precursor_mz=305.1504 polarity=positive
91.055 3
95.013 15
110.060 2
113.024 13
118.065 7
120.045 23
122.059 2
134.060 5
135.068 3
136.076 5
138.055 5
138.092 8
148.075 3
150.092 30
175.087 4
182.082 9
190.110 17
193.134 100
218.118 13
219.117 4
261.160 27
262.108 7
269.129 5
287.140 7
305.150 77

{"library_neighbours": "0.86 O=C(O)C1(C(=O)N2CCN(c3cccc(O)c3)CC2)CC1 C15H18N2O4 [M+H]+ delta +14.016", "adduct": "[M+H]+", "candidate_formulas": "C9H20N8O2S (+0.4 ppm), C16H26ClFS (+1.1 ppm), C16H20N2O4 (+2.7 ppm), C14H25FN2S2 (-3.9 ppm); 29 CHNOPSFCl formulas within 10 ppm", "formula": "C16H20N2O4", "fragments": "261.160 C15H21N2O2+, 193.134 C11H17N2O+, 150.092 C9H12NO+", "smiles": "COc1ccccc1N1CCN(C(=O)C2(C(=O)O)CC2)CC1", "instrument": "Bruker timsTOF Pro 2", "collision_energy": "20/40/60 eV combined", "ccs": "169.1"}
